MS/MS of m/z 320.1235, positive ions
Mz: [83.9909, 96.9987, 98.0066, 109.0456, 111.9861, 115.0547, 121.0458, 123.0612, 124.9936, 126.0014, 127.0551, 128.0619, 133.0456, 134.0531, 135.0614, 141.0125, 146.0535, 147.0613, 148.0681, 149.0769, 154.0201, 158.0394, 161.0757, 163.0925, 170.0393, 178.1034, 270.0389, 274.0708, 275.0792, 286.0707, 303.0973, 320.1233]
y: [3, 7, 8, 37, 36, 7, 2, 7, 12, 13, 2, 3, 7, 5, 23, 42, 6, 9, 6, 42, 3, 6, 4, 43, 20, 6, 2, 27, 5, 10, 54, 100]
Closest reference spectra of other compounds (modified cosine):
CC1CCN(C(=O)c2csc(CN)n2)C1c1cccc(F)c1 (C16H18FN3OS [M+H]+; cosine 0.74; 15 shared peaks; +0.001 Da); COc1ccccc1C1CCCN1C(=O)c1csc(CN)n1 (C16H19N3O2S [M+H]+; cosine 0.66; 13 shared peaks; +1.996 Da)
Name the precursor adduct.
[M+H]+
Uncharged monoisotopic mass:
319.1155
State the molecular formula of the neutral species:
C16H18FN3OS
Translate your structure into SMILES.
CC1CC(c2cccc(F)c2)N(C(=O)c2csc(CN)n2)C1
Which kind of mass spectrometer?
Bruker timsTOF Pro 2
Which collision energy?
20/40/60 eV combined
Collision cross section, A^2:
171.8
